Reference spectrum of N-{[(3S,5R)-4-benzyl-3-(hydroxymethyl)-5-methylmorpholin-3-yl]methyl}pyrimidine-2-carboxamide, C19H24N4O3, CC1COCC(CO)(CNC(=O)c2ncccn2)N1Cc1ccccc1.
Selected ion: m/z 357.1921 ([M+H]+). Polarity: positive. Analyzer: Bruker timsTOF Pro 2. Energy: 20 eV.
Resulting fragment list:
strong (>30%): 357.1927 [C19H25N4O3+]
medium (5-30%): 216.1388 [C14H18NO+] 249.1352 [C12H17N4O2+] 339.1823 [C19H23N4O2+] 126.0918 [C7H12NO+] 91.0545 [C7H7+] 265.1300 [C12H17N4O3+] 234.1495 [C14H20NO2+] 148.1126 [C10H14N+]
weak (<5%): 220.1337 [C13H18NO2+] 250.1290 124.0507 [C5H6N3O+] 247.1204 [C12H15N4O2+]
CCS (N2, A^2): 182.7
